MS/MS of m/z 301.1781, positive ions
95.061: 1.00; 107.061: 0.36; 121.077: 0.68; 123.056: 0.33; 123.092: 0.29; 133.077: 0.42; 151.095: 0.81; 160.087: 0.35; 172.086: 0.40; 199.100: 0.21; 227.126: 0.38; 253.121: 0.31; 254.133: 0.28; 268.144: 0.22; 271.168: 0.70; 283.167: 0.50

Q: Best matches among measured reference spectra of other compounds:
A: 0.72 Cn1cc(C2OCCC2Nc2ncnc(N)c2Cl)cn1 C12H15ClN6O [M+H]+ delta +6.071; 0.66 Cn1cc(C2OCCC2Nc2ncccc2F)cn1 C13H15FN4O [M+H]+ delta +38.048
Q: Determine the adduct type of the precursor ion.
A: [M+H]+
Q: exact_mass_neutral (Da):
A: 300.1699
Q: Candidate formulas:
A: C15H20N6O (+3.2 ppm), C10H20F4N6 (+7.5 ppm), C14H24N2O5 (+7.7 ppm), C12H26F2N2O2S (+8.4 ppm); 22 CHNOPSFCl formulas within 10 ppm
Q: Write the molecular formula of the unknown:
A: C15H20N6O
Q: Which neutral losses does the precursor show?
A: H2O (water) to 283.167, CH2O (formaldehyde) to 271.168
Q: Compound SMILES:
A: Cn1cc(C2OCCC2Nc2cc(NC3CC3)ncn2)cn1
Q: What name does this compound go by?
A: N4-cyclopropyl-N6-[(2R,3S)-2-(1-methyl-1H-pyrazol-4-yl)oxolan-3-yl]pyrimidine-4,6-diamine
Q: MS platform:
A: Bruker timsTOF Pro 2
Q: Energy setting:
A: 40 eV
